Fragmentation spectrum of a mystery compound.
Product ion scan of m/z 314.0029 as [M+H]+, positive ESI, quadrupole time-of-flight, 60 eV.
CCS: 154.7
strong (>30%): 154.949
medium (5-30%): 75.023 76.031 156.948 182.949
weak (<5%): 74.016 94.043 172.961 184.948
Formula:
C12H12BrNO4
Annotated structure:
O=C(O)C1COCCN1C(=O)c1ccccc1Br
